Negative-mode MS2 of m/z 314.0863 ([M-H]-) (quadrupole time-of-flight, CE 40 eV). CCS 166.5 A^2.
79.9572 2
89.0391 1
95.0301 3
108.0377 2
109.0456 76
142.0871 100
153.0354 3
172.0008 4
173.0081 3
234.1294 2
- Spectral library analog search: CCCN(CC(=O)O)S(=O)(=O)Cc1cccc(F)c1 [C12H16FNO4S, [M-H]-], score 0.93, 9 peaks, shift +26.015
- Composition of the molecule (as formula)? C14H18FNO4S
- Which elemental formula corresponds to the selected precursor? C14H17FNO4S-
- Canonical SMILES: OC(=O)C1C(C)CCCN1S(=O)(=O)Cc1cccc(F)c1
